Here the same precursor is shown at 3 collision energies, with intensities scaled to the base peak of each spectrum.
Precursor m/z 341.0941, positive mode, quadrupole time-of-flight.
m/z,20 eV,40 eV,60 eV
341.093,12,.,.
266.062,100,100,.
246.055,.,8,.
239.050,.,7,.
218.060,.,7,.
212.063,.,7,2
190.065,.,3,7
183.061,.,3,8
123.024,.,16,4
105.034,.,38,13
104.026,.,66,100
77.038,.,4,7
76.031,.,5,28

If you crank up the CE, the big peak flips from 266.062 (C16H9FNO2+) to 104.026 (C7H4O+).
How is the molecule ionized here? [M+H]+
Which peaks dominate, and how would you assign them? 266.062 C16H9FNO2+, 105.034 C7H5O+, 104.026 C7H4O+, 76.031 C6H4+
Neutral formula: C18H13FN2O4
Structure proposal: c1(F)ccccc1-c1cnc(-c2ccccc2C(=O)OCC(N)=O)o1
